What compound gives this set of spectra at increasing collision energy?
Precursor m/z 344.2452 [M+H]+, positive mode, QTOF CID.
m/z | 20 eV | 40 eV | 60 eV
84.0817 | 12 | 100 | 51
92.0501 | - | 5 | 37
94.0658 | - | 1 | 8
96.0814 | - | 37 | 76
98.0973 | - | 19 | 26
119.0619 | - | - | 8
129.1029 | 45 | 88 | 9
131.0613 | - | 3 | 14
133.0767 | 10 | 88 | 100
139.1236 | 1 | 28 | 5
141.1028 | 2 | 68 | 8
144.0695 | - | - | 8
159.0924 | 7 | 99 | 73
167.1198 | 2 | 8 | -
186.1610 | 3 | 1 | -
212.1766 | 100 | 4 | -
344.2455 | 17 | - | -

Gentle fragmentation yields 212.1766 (C11H22N3O+) as the main ion, while stronger fragmentation makes 133.0767 (C8H9N2+) the main ion.
Formula: C19H29N5O
Smiles: CC(NC1CCN(CC(=O)N(C)C)CC1)c1nc2ccccc2n1C
Name: N,N-dimethyl-2-(4-{[1-(1-methyl-1H-1,3-benzodiazol-2-yl)ethyl]amino}piperidin-1-yl)acetamide
